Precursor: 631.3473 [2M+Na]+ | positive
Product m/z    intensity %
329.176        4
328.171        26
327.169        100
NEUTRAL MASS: 304.1787
FORMULA: C17H24N2O3
INSTRUMENT: Bruker timsTOF Pro 2
COLLISION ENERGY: 20/40/60 eV combined
CCS: 234.3
